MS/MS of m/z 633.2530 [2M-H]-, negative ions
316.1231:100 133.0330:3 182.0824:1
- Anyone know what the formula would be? C14H23NO5S
- What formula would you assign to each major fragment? 316.1231 C14H22NO5S-, 133.0330 C5H9O2S-
- Structure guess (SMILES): O=C(O)C1CCCN(C(=O)CCS(=O)(=O)C2CCCC2)C1
- MS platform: Bruker timsTOF Pro 2
- Energy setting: 20 eV
- Collision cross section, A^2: 237.8
